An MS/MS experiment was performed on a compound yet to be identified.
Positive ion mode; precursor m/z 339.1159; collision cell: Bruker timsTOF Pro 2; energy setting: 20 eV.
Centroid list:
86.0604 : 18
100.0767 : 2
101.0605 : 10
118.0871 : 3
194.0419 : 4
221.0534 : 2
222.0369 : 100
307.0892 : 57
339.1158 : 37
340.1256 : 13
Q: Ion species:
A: [M+H]+
Q: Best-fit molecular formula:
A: C16H16F2N2O4
Q: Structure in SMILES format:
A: COC(=O)CCCNC(=O)Cc1coc(-c2ccc(F)c(F)c2)n1
Q: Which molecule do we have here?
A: methyl 4-{2-[2-(3,4-difluorophenyl)-1,3-oxazol-4-yl]acetamido}butanoate
